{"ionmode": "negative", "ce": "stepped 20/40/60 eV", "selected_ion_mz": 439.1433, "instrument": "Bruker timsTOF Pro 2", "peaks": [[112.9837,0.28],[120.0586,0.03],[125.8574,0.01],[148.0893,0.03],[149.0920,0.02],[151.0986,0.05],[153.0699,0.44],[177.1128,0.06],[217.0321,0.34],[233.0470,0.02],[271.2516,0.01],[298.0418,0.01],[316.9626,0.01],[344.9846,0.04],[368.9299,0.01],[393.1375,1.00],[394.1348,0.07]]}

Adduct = [M+HCOO]-
Formula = C21H22N4O2S
Fragments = 393.1375 C21H21N4O2S-; 217.0321 C12H9O2S-; 151.0986 C7H11N4-
Neutral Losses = CH2O2 (formic acid from the adduct) to 393.1375
Smiles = O=S(=O)(c1ccccc1-c1ccccc1)N1CCC(Nc2cccnn2)CC1
